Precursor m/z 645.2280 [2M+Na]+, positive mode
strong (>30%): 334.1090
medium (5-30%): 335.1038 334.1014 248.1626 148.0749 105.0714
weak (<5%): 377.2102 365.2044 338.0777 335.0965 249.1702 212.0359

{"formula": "C15H21NO4S", "fragments": "334.1090 C15H21NNaO4S+, 105.0714 C8H9+", "groups": "carboxylic acid; sulfonamide; benzene ring", "smiles": "Cc1cccc(CS(=O)(=O)NC2CCC(C(=O)O)CC2)c1", "instrument": "Bruker timsTOF Pro 2", "collision_energy": "40 eV", "ccs": "239.6"}
